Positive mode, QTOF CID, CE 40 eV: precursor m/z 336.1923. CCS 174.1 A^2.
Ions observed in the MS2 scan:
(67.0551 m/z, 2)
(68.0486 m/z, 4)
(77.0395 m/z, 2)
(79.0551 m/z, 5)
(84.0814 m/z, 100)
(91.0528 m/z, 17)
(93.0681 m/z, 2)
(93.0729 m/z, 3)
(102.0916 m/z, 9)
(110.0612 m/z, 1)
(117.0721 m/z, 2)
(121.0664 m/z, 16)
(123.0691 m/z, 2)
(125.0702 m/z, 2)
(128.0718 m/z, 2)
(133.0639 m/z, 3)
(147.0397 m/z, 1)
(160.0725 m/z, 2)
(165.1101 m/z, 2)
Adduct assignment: [M+H]+
Neutral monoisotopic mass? 335.1845
Composition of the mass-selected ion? C17H26N3O4+
Annotate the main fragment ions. 121.0664 C8H9O+, 102.0916 C5H12NO+, 84.0814 C5H10N+, 79.0551 C6H7+, 68.0486 C4H6N+
Propose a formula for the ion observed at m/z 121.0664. C8H9O+
Which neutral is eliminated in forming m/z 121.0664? C9H17N3O3
Which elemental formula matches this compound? C17H25N3O4
How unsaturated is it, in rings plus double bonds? 7
Which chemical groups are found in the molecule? amide; alcohol; urea; benzene ring; pyrrolidine
Which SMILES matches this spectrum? C1CN(C(=O)NCc2cccc(OCC(=O)N(C)C)c2)CC1(C)O
